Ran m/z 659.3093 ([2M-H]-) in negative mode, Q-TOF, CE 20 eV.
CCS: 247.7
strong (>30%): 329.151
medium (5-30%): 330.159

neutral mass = 330.1580
formula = C18H22N2O4
